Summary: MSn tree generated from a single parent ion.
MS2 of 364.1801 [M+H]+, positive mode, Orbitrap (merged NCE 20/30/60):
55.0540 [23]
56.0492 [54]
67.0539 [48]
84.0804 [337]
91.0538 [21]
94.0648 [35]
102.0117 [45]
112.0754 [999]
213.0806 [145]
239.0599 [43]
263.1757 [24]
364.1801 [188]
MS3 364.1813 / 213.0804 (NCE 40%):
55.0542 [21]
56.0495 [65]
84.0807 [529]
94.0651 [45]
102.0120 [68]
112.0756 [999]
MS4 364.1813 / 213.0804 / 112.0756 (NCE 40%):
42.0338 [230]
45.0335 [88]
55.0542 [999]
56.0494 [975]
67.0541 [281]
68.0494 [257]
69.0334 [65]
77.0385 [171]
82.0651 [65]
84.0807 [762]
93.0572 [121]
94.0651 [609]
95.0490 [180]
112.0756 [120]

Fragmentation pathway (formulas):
C17H26N5O2S+, minus C9H13NO gives C8H13N4OS+, minus C2H3N3S gives C6H10NO+
{"formula": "C17H25N5O2S", "smiles": "O=C(Nc1nncs1)C1CCN(C(=O)NCC2CC3CCC2C3)CC1"}
